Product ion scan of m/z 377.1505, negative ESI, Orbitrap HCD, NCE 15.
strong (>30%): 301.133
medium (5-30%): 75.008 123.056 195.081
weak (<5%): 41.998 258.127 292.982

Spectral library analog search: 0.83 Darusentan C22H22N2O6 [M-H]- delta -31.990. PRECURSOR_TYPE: [M-H]-. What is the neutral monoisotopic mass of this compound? 378.1580. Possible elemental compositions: C22H22N2O4 (-0.5 ppm), C12H28F2N4O3S2 (+1.8 ppm), C16H23N6O3P (+2.3 ppm); 49 CHNOPSFCl formulas within 5 ppm. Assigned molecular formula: C22H22N2O4. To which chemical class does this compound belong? Benzenoids > Benzene and substituted derivatives > Diphenylmethanes. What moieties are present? carboxylic acid, methoxy, benzene ring, pyrimidine. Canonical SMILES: COC(c1ccccc1)(c1ccccc1)C(Oc1nc(C)cc(C)n1)C(=O)O. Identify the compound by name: Ambrisentan.
